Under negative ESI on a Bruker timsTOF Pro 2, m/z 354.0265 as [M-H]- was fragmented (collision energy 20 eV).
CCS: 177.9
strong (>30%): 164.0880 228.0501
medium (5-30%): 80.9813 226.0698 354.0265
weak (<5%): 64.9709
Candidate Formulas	C10H9N7O6S (+0.8 ppm), C15H14FNO4S2 (-3.0 ppm), C13H17Cl2FNO3P (+8.6 ppm), C13H11F2N5OS2 (-9.9 ppm); 130 CHNOPSFCl formulas within 10 ppm
Formula	C15H14FNO4S2
Fragments	228.0501 C10H11FNO2S-, 164.0880 C10H11FN-
Smiles	Cc1cc(F)c2c(c1)CCCN2S(=O)(=O)c1cc(C(=O)O)cs1
